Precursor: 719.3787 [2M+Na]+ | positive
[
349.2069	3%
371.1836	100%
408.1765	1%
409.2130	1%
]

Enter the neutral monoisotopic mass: 348.1950
Assigned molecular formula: C21H24N4O
Instrument: Bruker timsTOF Pro 2
Which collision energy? 40 eV
Collision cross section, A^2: 274.8
